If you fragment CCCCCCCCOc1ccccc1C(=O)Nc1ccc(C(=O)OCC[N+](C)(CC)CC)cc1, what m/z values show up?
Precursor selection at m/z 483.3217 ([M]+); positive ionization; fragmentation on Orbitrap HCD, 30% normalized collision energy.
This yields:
44.025[2%]
165.054[7%]
396.217[100%] C24H30NO4+
483.321[5%] C29H43N2O4+
